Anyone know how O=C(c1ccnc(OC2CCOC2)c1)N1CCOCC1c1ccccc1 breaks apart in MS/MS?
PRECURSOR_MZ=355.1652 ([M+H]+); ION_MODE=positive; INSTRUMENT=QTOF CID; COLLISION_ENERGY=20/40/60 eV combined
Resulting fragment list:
>30% at m/z 285.1245 / 355.1658.
5-30% at m/z 122.0244 / 165.0668 / 96.0450 / 94.0293.
<5% at m/z 162.0923 / 78.0347.
